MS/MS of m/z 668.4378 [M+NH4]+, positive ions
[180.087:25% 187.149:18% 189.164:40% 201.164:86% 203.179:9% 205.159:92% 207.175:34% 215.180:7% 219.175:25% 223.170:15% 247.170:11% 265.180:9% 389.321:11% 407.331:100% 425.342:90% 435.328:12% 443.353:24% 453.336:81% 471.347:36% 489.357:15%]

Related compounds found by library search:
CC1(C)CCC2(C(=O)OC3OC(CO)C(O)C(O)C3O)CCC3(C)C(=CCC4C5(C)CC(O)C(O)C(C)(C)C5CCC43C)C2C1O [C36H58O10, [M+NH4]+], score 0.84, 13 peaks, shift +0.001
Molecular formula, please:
C36H58O10
Annotate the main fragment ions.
453.336 C30H45O3+; 425.342 C29H45O2+; 407.331 C29H43O+; 205.159 C14H21O+; 201.164 C15H21+
Assign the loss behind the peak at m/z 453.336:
C6H17NO7
Structural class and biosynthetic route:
Terpenoids / Triterpenoids
Can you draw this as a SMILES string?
OCC1OC(OC(=O)C23CCC(C)C(C)(O)C2C2=CCC4C5(C)CC(O)C(O)C(C)(C)C5CCC4(C)C2(C)CC3)C(O)C(O)C1O
Which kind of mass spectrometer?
Orbitrap ID-X
Energy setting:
NCE 20
